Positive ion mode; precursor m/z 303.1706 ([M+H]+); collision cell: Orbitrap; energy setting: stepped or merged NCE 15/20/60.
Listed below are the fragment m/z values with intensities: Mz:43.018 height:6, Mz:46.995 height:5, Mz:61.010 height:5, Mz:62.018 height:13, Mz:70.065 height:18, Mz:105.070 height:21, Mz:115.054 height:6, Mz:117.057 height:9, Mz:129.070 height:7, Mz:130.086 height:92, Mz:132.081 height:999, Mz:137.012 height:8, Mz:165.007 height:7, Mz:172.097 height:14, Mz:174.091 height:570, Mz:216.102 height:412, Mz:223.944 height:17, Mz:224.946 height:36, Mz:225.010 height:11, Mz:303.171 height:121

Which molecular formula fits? C17H22N2O3
Annotated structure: CC(=O)N1CCc2ccccc2C1CC(=O)N1CC(C)(O)C1
